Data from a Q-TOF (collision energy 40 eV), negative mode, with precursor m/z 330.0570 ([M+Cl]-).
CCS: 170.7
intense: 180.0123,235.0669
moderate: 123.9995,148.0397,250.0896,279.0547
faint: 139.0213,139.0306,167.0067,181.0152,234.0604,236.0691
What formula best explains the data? C14H17NO4S. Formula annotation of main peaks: 279.0547 C13H13NO4S-, 250.0896 C13H16NO2S-, 235.0669 C12H13NO2S-, 180.0123 C8H6NO2S-, 139.0213 C7H7OS-. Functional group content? carboxylic acid; amide; benzene ring; pyrrolidine. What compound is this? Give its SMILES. CS(=O)c1ccc(C(=O)N2CCC(C)(C(=O)O)C2)cc1.
